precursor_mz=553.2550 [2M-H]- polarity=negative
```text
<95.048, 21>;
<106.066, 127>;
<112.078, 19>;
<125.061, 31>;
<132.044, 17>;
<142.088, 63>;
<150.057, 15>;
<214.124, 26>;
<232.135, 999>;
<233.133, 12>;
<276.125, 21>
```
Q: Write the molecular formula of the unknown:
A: C15H19NO4
Q: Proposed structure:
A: Cc1ccc(C(=O)O)cc1NC(=O)CC1CCOCC1
Q: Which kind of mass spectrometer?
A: Bruker timsTOF Pro 2
Q: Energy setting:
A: 60 eV
Q: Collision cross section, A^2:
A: 238.9
